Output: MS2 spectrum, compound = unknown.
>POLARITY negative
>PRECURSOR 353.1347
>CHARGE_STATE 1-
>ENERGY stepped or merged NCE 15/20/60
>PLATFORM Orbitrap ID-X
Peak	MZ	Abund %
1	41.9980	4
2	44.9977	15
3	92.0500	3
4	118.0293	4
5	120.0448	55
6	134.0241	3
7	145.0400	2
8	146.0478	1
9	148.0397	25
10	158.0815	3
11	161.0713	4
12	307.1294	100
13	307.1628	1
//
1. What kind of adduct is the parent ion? [M+HCOO]-
2. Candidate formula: C15H20N2O5
3. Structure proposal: CC(O)(CCOC)CNC(=O)Cn1c(=O)oc2ccccc21
